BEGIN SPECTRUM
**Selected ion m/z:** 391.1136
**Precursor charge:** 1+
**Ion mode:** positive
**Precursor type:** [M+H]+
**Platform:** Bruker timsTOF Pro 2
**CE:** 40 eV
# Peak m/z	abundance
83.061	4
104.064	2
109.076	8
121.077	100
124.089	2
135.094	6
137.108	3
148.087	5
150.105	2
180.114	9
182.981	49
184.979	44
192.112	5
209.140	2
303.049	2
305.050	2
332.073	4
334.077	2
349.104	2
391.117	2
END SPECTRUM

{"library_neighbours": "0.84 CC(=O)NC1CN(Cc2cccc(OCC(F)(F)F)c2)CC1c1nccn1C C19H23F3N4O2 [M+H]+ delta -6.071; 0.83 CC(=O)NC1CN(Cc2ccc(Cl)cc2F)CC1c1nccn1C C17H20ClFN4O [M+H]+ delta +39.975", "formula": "C18H23BrN4O", "smiles": "CC(=O)NC1CN(Cc2ccc(C)c(Br)c2)CC1c1nccn1C"}
